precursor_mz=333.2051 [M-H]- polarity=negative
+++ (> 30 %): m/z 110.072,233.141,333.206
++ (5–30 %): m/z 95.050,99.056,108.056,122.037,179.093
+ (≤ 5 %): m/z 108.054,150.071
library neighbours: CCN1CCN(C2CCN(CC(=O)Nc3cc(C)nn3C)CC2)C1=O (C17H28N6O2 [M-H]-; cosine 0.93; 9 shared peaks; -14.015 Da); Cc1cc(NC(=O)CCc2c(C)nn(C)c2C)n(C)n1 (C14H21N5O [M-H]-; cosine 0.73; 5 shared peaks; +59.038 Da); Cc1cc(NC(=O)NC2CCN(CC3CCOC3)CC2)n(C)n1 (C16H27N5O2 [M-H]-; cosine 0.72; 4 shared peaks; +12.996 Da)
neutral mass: 334.2117
formula: C16H26N6O2
rdbe: 7
smiles: Cc1cc(NC(=O)CN2CCC(N3CCN(C)C3=O)CC2)n(C)n1
instrument: Bruker timsTOF Pro 2
collision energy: 40 eV
ccs: 181.2
